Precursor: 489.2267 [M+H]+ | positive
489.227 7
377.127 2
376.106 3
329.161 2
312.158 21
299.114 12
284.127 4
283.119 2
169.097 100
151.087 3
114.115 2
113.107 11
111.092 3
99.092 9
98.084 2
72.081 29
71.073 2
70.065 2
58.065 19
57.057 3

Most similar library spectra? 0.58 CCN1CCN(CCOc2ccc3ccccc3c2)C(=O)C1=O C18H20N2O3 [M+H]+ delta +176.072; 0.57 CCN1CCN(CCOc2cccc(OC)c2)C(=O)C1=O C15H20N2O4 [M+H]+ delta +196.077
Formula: C23H32N6O4S
Precursor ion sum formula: C23H33N6O4S+
Which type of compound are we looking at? Benzene and substituted derivatives / Benzenesulfonamides
Functional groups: tertiary amine; sulfonamide; benzene ring; piperazine; imidazole
Which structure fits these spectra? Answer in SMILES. CCCc1nc(C)c2c(=O)nc(-c3cc(S(=O)(=O)N4CCN(CC)CC4)ccc3OCC)[nH]n12
Instrument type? Orbitrap ID-X
Energy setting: 45% (normalized)
